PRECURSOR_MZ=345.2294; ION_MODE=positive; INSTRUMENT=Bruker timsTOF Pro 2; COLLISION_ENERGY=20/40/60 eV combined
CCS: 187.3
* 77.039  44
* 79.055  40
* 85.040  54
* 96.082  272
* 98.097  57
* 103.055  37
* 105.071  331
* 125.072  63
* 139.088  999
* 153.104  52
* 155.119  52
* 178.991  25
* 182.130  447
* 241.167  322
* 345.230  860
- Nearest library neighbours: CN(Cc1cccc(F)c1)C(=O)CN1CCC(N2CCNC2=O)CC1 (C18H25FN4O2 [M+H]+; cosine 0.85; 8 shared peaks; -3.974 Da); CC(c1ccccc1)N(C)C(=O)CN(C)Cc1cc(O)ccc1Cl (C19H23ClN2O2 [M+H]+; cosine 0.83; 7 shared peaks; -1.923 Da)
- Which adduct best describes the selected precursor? [M+H]+
- Predicted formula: C19H28N4O2
- Groups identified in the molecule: amide; tertiary amine; urea; benzene ring; piperidine
- Compound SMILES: CC(c1ccccc1)N(C)C(=O)CN1CCC(N2CCNC2=O)CC1
